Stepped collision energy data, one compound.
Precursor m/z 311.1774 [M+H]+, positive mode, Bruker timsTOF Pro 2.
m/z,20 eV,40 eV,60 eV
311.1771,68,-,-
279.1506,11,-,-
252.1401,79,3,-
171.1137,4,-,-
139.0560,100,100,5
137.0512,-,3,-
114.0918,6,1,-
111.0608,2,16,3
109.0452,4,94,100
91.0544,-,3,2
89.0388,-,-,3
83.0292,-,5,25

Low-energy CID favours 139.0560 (C8H8FO+), whereas high-energy CID favours 109.0452 (C7H6F+).
1. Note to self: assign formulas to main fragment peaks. 279.1506 C15H20FN2O2+, 252.1401 C14H19FNO2+, 139.0560 C8H8FO+, 111.0608 C7H8F+, 109.0452 C7H6F+, 83.0292 C5H4F+
2. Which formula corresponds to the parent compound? C16H23FN2O3
3. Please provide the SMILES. CNC(=O)C1(COC)CCCN1Cc1cc(F)ccc1OC
